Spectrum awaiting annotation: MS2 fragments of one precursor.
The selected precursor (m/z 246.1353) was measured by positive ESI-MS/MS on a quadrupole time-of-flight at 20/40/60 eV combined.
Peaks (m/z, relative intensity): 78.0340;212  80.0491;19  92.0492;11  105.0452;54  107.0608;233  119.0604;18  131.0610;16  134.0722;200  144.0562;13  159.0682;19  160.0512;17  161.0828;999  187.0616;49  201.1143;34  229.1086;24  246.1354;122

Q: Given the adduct [M+H]+, what is the neutral mass? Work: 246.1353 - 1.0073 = 245.1280 Da.
With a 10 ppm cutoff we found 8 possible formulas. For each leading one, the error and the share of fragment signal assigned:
C12H15N5O +1.5 ppm, 100%
C9H16FN5O2 -3.2 ppm, 29%
C10H20N3O2P -5.3 ppm, 28%
C11H19NO5 +6.9 ppm, 7%
Top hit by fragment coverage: C12H15N5O [+1.5 ppm, RDBE 8]
So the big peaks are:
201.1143 C11H13N4+, loss of formamide (or NH3 + CO) (CH3NO)
187.0616 C9H7N4O+, loss of C3H9N
161.0828 C8H9N4+, loss of C4H7NO
134.0722 C7H8N3+, loss of C5H8N2O
78.0340 C5H4N+, loss of C7H12N4O
Q: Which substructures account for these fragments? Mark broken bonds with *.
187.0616 *C(=O)Nc1cnn(-c2ccccn2)c1
161.0828 *Nc1cnn(-c2ccccn2)c1
78.0340 *c1ccccn1
Final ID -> CCC(N)C(=O)Nc1cnn(-c2ccccn2)c1 | C12H15N5O
